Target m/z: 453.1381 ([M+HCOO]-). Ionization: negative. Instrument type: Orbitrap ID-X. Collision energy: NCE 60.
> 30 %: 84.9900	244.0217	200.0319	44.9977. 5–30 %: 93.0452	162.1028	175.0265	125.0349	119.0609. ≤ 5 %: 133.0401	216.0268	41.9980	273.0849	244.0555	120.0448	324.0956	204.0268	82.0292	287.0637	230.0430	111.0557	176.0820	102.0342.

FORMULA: C19H19F3N4O3
SMILES: O=C(NCC(=O)N1CCN(c2ccccn2)CC1)c1ccc(OC(F)(F)F)cc1
NAME: N-{2-OXO-2-[4-(PYRIDIN-2-YL)PIPERAZIN-1-YL]ETHYL}-4-(TRIFLUOROMETHOXY)BENZAMIDE
